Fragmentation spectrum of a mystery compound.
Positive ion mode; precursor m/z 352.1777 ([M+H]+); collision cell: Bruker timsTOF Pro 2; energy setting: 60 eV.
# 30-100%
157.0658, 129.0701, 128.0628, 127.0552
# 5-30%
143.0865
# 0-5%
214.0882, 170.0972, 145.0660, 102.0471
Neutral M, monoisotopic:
351.1695
Formula, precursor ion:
C19H22N5O2+
What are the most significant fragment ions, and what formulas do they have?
157.0658 C11H9O+, 129.0701 C10H9+, 128.0628 C10H8+, 127.0552 C10H7+
Calculated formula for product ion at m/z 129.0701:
C10H9+
Loss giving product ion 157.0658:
C8H13N5O
Molecular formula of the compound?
C19H21N5O2
Hydrogen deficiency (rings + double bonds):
12
Groups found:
amide, benzene ring
Output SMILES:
C1C=Cc2ccc(C(=O)N3Cc4nnc(C)n4CC3C(=O)NC)cc2C1
